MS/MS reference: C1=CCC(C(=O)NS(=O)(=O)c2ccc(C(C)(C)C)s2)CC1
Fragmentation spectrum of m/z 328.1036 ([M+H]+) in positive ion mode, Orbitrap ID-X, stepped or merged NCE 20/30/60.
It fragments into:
strong (>30%): 81.070 [C6H9+] 127.057 [C7H11S+] 203.019 [C8H11O2S2+]
medium (5-30%): 58.995 79.054 [C6H7+] 91.054 [C7H7+] 93.069 [C7H9+] 95.049 [C6H7O+] 105.069 106.077 108.081 [C7H10N+] 109.065 [C7H9O+] 111.026 157.068 202.035 [C8H12NOS2+] 220.046 [C8H14NO2S2+] 221.030 328.103 [C15H22NO3S2+]
weak (<5%): 99.026 103.054
